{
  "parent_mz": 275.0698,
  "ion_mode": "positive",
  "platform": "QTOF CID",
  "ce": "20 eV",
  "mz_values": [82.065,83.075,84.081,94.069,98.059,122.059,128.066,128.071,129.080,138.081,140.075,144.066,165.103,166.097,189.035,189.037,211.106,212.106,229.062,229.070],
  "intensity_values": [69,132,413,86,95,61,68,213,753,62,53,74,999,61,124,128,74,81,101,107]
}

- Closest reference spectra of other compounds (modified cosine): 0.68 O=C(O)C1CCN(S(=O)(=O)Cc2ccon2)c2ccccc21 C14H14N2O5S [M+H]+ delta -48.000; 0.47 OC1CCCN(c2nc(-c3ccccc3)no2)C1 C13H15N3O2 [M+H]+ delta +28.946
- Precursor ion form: [M+H]+
- Formula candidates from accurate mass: C10H14N2O5S (+0.7 ppm), C18H10O3 (-1.7 ppm), C13H10F4O2 (+3.0 ppm), C8H17ClFN2O3P (-8.8 ppm); 46 CHNOPSFCl formulas within 10 ppm
- Molecular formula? C10H14N2O5S
- Best-matching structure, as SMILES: CC(C(=O)O)N(C1CC1)S(=O)(=O)Cc1ccon1
- Compound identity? 2-[N-cyclopropyl(1,2-oxazol-3-yl)methanesulfonamido]propanoic acid
